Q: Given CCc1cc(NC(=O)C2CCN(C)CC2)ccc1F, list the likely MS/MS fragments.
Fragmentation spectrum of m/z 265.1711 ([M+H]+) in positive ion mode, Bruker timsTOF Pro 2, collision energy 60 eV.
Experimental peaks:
above 30% of base peak: 93.058,94.065,96.081,98.097,107.073,108.081,138.071
5-30%: 70.066,82.066,92.050,109.045
CCS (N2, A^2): 168.6
